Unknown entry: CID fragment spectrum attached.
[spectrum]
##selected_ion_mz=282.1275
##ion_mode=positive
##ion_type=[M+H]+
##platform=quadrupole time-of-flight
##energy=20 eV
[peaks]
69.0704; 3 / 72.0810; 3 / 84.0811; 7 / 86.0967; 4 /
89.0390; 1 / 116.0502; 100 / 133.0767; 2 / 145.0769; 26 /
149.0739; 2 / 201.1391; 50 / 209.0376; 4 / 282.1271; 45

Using [M+H]+, the arithmetic 282.1275 - 1.0073 gives 281.1202 Da for M.
Elemental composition C13H19N3O2S (+1.5 ppm, RDBE 6), picked from 20 formulas within 10 ppm.
Candidate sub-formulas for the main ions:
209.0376 C9H9N2O2S+, loss of C4H11N
116.0502 C8H6N+, loss of C5H14N2O2S
86.0967 C5H12N+, loss of C8H8N2O2S
84.0811 C5H10N+, loss of C8H10N2O2S
72.0810 C4H10N+, loss of C9H10N2O2S
What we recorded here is N-(2-aminopentyl)-1-(3-cyanophenyl)methanesulfonamide, with formula C13H19N3O2S and SMILES CCCC(N)CNS(=O)(=O)Cc1cccc(C#N)c1.
FYI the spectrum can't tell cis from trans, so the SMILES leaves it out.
